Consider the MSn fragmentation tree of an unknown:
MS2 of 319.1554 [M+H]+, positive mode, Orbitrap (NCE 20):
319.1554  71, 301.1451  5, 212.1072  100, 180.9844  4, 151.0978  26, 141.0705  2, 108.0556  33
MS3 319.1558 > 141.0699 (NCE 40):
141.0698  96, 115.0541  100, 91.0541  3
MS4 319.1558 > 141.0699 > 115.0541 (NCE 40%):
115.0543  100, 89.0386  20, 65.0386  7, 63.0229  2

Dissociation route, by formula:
C19H19N4O+ -(C8H10N4O)-> C11H9+ -(C2H2)-> C9H7+
FORMULA	C19H18N4O
SMILES	O=C(Cc1cccc2ccccc12)NCCn1ccn2nccc12
